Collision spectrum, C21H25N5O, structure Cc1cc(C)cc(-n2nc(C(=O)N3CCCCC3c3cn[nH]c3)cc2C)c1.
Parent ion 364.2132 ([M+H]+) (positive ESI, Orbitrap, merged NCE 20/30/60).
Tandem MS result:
"peak_mz","Rel. Int. %","annotation"
"135.091","15","C8H11N2+"
"144.081","4",""
"146.096","11",""
"163.123","6",""
"169.076","8","C11H9N2+"
"170.084","27","C11H10N2+"
"174.091","4",""
"213.102","25","C13H13N2O+"
"230.129","22","C13H16N3O+"
"231.113","100",""
"364.213","8","C21H26N5O+"
